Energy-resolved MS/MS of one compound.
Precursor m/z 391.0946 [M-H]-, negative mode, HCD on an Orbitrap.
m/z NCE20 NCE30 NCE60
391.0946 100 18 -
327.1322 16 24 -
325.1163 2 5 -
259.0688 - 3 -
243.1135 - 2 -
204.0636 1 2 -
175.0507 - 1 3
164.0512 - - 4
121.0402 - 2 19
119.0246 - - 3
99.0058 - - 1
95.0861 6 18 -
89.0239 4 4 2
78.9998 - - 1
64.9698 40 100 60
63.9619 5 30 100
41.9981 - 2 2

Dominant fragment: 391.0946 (C16H18F3N2O4S-) at low energy, 63.9619 (O2S-) at high energy.
{"fragments": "327.1322 C16H18F3N2O2-; 121.0402 C6H5N2O-; 95.0861 C7H11-; 64.9698 HO2S-; 63.9619 O2S-", "formula": "C16H19F3N2O4S", "smiles": "n1cc(CNC(=O)C2CC23CCS(=O)(=O)CC3)ccc1OCC(F)(F)F"}
